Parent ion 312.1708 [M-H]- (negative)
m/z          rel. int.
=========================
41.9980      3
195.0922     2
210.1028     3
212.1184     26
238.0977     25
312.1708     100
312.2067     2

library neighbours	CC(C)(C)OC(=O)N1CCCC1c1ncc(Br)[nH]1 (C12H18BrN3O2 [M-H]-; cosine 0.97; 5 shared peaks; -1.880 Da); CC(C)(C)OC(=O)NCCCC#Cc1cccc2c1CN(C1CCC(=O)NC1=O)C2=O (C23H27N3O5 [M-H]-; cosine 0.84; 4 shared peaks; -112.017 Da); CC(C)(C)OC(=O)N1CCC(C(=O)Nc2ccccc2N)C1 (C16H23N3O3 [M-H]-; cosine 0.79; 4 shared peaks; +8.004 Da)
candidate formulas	C10H27N5O4S (-1.0 ppm), C18H23N3O2 (-3.0 ppm), C11H28FN5S2 (+3.4 ppm), C11H28N3O5P (+4.5 ppm); 13 CHNOPSFCl formulas within 5 ppm
formula	C18H23N3O2
fragments	238.0977 C14H12N3O-, 212.1184 C13H14N3-, 210.1028 C13H12N3-, 41.9980 CNO-
groups	carbamate; benzene ring; pyrrolidine; imidazole
smiles	CC(C)(C)OC(=O)N1CCCC1c1ncc(-c2ccccc2)[nH]1
instrument	Orbitrap ID-X
collision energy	20% (normalized)
